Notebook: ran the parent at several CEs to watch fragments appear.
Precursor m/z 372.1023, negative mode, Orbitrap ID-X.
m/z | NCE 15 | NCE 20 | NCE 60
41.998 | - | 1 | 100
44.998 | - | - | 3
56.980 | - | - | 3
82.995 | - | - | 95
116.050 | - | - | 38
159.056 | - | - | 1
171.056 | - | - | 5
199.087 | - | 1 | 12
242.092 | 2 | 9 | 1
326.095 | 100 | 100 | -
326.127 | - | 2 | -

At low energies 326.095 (C17H16N3O2S-) dominates the spectrum; 41.998 (CNO-) does so at high energies.
Ionization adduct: [M+HCOO]-
Write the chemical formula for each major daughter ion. 326.095 C17H16N3O2S-; 199.087 C12H11N2O-; 116.050 C8H6N-; 82.995 C4H3S-; 41.998 CNO-
Formula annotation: C17H17N3O2S
Assigned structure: O=C(NCCCNC(=O)c1cccs1)c1cc2ccccc2[nH]1
Molecule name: N-{3-[(thiophen-2-ylcarbonyl)amino]propyl}-1H-indole-2-carboxamide
